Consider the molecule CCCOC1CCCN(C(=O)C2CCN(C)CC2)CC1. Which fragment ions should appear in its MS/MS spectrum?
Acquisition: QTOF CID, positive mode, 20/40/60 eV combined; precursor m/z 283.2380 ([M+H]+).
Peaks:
70.066 | 4; 93.058 | 8; 96.081 | 3; 98.061 | 3
98.097 | 20; 108.081 | 14; 126.092 | 100; 283.239 | 89
